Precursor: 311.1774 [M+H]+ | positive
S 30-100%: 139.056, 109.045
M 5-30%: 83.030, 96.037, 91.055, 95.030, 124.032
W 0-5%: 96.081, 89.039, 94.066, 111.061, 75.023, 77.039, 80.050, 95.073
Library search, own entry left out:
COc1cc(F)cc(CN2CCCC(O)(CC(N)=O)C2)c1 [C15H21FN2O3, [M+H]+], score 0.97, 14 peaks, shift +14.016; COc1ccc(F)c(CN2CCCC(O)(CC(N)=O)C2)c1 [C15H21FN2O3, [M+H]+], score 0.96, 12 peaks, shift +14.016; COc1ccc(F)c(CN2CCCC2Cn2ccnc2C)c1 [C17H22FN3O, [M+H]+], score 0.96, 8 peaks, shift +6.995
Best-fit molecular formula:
C16H23FN2O3
Can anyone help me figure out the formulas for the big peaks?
139.056 C8H8FO+, 109.045 C7H6F+, 96.037 C6H5F+, 91.055 C7H7+, 83.030 C5H4F+
Telltale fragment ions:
109.045 = fluorobenzyl; 91.055 = benzyl/tropylium
Annotated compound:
2-{1-[(3-fluoro-5-methoxyphenyl)methyl]-3-hydroxypiperidin-3-yl}-N-methylacetamide
Assigned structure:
CNC(=O)CC1(O)CCCN(Cc2cc(F)cc(OC)c2)C1
Instrument:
Bruker timsTOF Pro 2
Which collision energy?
60 eV
CCS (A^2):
173.1
